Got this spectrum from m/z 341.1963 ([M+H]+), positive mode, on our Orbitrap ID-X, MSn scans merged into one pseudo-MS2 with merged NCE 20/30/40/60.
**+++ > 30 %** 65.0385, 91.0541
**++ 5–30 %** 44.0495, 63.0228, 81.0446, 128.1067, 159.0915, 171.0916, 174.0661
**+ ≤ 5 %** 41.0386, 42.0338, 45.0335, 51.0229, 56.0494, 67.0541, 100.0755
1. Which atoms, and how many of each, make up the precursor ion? C19H25N4O2+
2. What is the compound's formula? C19H24N4O2
3. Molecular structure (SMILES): O=C(NCc1cnn(Cc2ccccc2)c1)N1CCOCC2(CC2)C1
4. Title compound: N-[(1-benzyl-1H-pyrazol-4-yl)methyl]-5-oxa-8-azaspiro[2.6]nonane-8-carboxamide
